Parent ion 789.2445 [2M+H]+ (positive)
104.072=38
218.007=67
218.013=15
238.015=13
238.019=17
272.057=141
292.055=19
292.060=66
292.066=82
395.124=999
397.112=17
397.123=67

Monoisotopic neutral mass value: 394.1174
What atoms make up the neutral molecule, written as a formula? C16H21F3N2O4S
Predicted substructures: carboxylic acid; tertiary amine; sulfonamide; benzene ring; piperidine; trifluoromethyl
Structure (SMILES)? CCN(CC(=O)O)C1CCN(S(=O)(=O)c2ccccc2C(F)(F)F)CC1
State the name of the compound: 2-[ethyl({1-[2-(trifluoromethyl)benzenesulfonyl]piperidin-4-yl})amino]acetic acid
Instrument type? Bruker timsTOF Pro 2
Energy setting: stepped 20/40/60 eV
Collision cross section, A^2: 260.5
